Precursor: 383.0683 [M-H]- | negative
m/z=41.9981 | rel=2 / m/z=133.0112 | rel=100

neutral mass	384.0755
formula	C17H15F3N2O3S
smiles	Cc1nc(-c2ccccc2)c(C(=O)N2CC(C(=O)O)C(C(F)(F)F)C2)s1
instrument	Orbitrap ID-X
collision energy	NCE 60%
